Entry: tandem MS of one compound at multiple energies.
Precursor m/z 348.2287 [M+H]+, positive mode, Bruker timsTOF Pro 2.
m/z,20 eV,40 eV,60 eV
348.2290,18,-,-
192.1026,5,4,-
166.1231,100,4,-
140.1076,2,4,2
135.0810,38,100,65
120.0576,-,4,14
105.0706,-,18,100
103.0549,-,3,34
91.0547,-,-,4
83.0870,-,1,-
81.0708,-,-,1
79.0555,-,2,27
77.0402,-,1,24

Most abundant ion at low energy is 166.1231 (C10H16NO+); at high energy it is 105.0706 (C8H9+).
1. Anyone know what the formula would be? C19H29N3O3
2. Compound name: 4-({[2-(2-methoxyphenyl)ethyl](methyl)carbamoyl}amino)-N-methylcyclohexane-1-carboxamide
3. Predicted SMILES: CN(CCc1ccccc1OC)C(=O)NC1CCC(C(=O)NC)CC1
